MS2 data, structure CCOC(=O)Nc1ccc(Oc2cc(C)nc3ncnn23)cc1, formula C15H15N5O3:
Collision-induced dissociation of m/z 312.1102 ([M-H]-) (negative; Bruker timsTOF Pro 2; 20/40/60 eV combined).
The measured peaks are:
> 30 %:
149.047 [C6H5N4O-]; 266.068 [C13H8N5O2-]
5–30 %:
107.037 [C4H3N4-]
≤ 5 %:
109.016; 148.039 [C8H6NO2-]; 158.037; 312.111 [C15H14N5O3-]
